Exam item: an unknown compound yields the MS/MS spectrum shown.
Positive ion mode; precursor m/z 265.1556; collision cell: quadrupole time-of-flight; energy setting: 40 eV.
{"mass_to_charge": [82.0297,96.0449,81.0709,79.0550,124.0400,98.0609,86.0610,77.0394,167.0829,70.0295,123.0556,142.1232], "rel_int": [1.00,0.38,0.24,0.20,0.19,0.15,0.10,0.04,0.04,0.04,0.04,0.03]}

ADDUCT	[M+H]+
FORMULA	C14H20N2O3
GROUPS	amide; morpholine
SMILES	O=C(Cc1cc(C)no1)N1CCOCC1C1CCC1
NAME	1-(3-cyclobutylmorpholin-4-yl)-2-(3-methyl-1,2-oxazol-5-yl)ethan-1-one
